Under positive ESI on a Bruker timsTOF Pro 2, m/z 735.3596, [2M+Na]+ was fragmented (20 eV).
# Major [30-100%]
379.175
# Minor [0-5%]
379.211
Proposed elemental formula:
C19H24N4O3
For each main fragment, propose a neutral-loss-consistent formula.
379.175 C19H24N4NaO3+
RDBE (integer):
10
